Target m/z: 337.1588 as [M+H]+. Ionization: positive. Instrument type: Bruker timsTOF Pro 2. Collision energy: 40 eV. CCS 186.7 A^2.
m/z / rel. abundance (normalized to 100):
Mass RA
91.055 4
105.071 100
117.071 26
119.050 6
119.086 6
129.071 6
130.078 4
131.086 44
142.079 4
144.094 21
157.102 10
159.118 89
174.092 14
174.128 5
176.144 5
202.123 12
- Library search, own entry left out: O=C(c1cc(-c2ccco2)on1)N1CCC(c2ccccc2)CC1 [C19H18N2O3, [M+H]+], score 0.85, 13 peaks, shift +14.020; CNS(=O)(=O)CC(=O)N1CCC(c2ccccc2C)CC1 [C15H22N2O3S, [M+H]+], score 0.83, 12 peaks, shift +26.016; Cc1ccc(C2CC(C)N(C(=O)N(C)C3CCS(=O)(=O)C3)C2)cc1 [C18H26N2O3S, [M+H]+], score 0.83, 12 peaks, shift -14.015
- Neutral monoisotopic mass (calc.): 336.1508
- Possible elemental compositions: C17H24N2O3S (+2.3 ppm), C13H23F2N4O2P (-3.4 ppm), C20H20F4 (+4.2 ppm), C18H25O4P (+7.4 ppm); 51 CHNOPSFCl formulas within 10 ppm
- State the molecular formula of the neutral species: C17H24N2O3S
- Which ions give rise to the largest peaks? 202.123 C13H16NO+; 174.092 C11H12NO+; 159.118 C12H15+; 157.102 C12H13+; 144.094 C11H12+; 131.086 C10H11+; 117.071 C9H9+; 105.071 C8H9+
- Assign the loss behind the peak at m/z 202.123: C4H9NO2S
- Report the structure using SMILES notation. Cc1ccccc1C1CCN(C(=O)NC2CCS(=O)(=O)C2)CC1
- Which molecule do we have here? N-(1,1-dioxo-1lambda6-thiolan-3-yl)-4-(2-methylphenyl)piperidine-1-carboxamide
